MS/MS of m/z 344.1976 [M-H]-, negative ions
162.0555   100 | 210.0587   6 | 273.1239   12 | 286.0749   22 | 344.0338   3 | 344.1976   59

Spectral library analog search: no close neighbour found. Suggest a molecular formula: C19H27N3O3. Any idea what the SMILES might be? O=C(NCCc1cccc(O)c1)N1CCC(C(=O)N2CCCC2)CC1. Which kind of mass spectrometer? Orbitrap ID-X. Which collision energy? 20% (normalized).
